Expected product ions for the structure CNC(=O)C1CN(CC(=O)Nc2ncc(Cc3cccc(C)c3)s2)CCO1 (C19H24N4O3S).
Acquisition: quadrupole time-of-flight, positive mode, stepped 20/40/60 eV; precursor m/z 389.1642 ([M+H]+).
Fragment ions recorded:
**+++ [above 30% of base peak]** 389.1647,157.0980
**++ [5-30%]** 114.0558,86.0612,98.0609,205.0804
**+ [below 5%]** 217.0799,245.0750,100.0768,96.0453,145.0978
Ion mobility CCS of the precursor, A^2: 195.8
